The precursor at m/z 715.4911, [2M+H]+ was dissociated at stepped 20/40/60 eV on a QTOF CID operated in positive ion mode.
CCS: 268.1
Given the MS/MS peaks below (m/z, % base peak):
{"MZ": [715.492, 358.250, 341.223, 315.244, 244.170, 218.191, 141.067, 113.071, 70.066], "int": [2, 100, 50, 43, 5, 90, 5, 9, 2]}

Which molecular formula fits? C21H31N3O2. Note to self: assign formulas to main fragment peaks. 358.250 C21H32N3O2+; 341.223 C21H29N2O2+; 315.244 C20H31N2O+; 218.191 C15H24N+; 113.071 C5H9N2O+. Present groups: amide, urea, benzene ring, piperidine, pyrrolidine. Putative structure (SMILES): CC(C)(C)c1ccc(C2CCN(C(=O)C3CCCN3C(N)=O)CC2)cc1.
